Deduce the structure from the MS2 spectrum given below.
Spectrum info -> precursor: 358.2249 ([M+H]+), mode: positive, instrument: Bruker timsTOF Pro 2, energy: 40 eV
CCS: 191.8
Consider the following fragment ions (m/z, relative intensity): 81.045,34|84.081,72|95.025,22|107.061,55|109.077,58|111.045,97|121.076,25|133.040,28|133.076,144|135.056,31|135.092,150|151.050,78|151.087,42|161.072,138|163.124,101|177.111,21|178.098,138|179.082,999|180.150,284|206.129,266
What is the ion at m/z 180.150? C10H18N3+. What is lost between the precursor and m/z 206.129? C8H12N2O. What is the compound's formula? C19H27N5O2. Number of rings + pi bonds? 9. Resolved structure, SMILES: CCn1nccc1C1CCN(C(=O)C2CCCOC2c2ncc[nH]2)CC1.
